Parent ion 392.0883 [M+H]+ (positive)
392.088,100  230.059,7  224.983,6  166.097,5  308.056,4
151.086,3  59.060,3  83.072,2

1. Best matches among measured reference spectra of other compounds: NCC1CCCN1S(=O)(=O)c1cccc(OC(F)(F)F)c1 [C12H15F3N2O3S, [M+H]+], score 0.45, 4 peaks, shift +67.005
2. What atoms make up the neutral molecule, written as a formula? C15H16F3N3O4S
3. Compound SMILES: Cc1noc(C2CCCN(S(=O)(=O)c3ccc(OC(F)(F)F)cc3)C2)n1
4. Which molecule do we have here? 3-(3-methyl-1,2,4-oxadiazol-5-yl)-1-[4-(trifluoromethoxy)benzenesulfonyl]piperidine
5. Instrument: Orbitrap ID-X
6. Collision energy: NCE 20
